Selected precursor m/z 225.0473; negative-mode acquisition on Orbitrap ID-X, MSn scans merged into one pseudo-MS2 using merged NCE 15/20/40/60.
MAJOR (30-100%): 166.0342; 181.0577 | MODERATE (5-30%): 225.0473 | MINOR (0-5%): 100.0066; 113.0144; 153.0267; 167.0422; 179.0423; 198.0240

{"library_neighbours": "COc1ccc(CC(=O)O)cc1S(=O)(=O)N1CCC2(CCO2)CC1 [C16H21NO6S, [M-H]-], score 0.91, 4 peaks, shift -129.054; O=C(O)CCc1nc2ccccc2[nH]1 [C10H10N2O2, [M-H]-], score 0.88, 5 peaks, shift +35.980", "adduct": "[M-H]-", "formula": "C10H8F2N2O2", "neutral_losses": "CO2 (carbon dioxide) to 181.0577", "smiles": "Cc1nc2cc(F)c(F)cc2n1CC(=O)O"}
